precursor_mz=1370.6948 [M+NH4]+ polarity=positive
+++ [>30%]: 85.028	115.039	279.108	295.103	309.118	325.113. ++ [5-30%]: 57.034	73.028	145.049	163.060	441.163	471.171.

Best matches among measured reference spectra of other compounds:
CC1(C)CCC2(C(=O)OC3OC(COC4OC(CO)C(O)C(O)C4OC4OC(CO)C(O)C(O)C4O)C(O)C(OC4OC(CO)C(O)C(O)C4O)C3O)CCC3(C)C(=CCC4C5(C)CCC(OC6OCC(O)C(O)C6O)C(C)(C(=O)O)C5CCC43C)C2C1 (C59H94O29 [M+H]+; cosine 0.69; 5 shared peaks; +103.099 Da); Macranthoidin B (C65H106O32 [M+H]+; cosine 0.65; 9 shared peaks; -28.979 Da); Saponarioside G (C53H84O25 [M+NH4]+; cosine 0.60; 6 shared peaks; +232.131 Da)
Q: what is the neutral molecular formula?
C64H104O30
Major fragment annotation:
325.113 C12H21O10+; 309.118 C12H21O9+; 295.103 C11H19O9+; 279.108 C11H19O8+; 145.049 C6H9O4+; 115.039 C5H7O3+; 85.028 C4H5O2+; 73.028 C3H5O2+
Precursor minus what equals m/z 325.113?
C52H87NO20
Chemical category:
Terpene glycosides
Structural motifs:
ester; alcohol; glycoside
Any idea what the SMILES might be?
CC1OC(OC2CCC3(C)C(CCC4(C)C3CC=C3C5CC(C)(C)CCC5(C(=O)OC5OC(CO)C(OC6OCC(OC7OCC(O)C(O)C7O)C(O)C6O)C(O)C5O)CCC34C)C2(C)C)C(O)C(O)C1OC1OC(CO)C(O)C(OC2OC(CO)C(O)C(O)C2O)C1O
Which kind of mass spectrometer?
Orbitrap ID-X, MSn scans merged into one pseudo-MS2
Energy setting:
NCE 15/20/40/60 merged
